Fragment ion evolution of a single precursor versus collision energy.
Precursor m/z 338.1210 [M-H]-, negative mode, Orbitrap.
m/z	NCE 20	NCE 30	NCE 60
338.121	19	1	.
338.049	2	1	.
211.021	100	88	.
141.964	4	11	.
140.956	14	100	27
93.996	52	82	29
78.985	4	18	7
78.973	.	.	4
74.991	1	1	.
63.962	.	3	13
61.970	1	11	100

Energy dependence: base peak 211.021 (C5H11N2O3S2-) at low CE -> 61.970 (NOS-) at high CE.
1. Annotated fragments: 211.021 C5H11N2O3S2-; 141.964 CH4NO3S2-; 140.956 CH3NO3S2-; 78.985 CH3O2S-; 63.962 O2S-; 61.970 NOS-
2. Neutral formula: C12H25N3O4S2
3. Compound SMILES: CCC(C)(C)CNC(=O)N1CCS(=O)(=NS(C)(=O)=O)CC1
